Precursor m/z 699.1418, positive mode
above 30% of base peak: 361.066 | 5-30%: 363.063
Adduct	[2M+Na]+
Neutral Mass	338.0759
Formula	C15H18N2O3S2
Instrument	Bruker timsTOF Pro 2
Collision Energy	20 eV
Ccs	237.9
